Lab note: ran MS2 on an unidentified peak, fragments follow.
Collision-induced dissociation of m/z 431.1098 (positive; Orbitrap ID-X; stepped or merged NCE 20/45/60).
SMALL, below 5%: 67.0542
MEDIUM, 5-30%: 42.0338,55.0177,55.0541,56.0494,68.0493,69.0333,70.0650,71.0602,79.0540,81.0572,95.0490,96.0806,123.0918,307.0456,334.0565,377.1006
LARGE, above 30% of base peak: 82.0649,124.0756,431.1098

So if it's [M+H]+, the molecule itself is 431.1098 - 1.0073 = 430.1025 Da.
For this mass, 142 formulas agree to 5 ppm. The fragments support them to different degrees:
C21H14N6O5 -0.1 ppm, 100%
C13H15F5N6O5 +0.3 ppm, 100%
C17H19FN2O10 +0.3 ppm, 100%
C21H17ClF2N4O2 +4.0 ppm, 100%
Fragment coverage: C21H17ClF2N4O2 equals C21H14N6O5. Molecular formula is C21H17ClF2N4O2 (+4.0 ppm, RDBE 14).
Main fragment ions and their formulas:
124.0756 C7H10NO+, loss of C14H8ClF2N3O
96.0806 C6H10N+, loss of C15H8ClF2N3O2
82.0649 C5H8N+, loss of C16H10ClF2N3O2
70.0650 C4H8N+, loss of C17H10ClF2N3O2
56.0494 C3H6N+, loss of C18H12ClF2N3O2
The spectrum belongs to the C21H17ClF2N4O2 compound C=CC(=O)N1CCN(c2ncnc3c(F)c(-c4c(O)cccc4F)c(Cl)cc23)CC1.
